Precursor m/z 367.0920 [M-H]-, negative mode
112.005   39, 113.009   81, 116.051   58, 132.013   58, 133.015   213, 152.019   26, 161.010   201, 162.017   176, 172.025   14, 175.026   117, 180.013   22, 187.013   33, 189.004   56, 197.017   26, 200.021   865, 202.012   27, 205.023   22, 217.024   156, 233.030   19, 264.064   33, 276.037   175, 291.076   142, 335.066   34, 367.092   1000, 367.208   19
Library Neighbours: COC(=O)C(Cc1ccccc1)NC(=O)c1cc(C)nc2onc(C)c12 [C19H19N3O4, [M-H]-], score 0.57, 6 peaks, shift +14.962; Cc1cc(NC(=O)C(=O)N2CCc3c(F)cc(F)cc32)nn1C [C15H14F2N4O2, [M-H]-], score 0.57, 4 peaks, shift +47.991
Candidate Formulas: C17H15F3N2O4 (+2.4 ppm), C10H12F4N8O3 (+6.6 ppm), C15H23ClF2N2S2 (+9.1 ppm); 136 CHNOPSFCl formulas within 10 ppm
Formula: C17H15F3N2O4
Groups: ester; amide; methoxy; benzene ring; pyridine; trifluoromethyl
Smiles: c1(=O)[nH]c(C(F)(F)F)ccc1C(=O)NC(Cc1ccccc1)C(=O)OC
Instrument: Bruker timsTOF Pro 2
Collision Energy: stepped 20/40/60 eV
Ccs: 182.3
